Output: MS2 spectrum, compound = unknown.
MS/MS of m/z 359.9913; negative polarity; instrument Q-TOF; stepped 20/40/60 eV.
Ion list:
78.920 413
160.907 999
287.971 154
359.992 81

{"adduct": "[M-H]-", "formula": "C13H16BrNO4S", "smiles": "C1(CN(CCC(=O)O)C(=O)c2sccc2Br)CCCO1"}
